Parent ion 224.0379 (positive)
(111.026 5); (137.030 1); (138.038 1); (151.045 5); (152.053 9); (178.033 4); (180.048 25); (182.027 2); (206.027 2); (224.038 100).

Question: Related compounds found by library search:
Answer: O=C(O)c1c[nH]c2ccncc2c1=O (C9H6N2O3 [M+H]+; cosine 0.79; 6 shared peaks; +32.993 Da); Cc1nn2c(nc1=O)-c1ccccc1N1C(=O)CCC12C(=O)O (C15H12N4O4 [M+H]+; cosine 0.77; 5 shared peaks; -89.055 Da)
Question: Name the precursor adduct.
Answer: [M+H]+
Question: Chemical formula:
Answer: C10H9NO3S
Question: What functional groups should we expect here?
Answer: carboxylic acid, furan, thiazole
Question: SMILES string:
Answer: Cc1nc(-c2cc(C(=O)O)oc2C)cs1
Question: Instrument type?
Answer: Orbitrap ID-X
Question: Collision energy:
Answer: NCE 20%
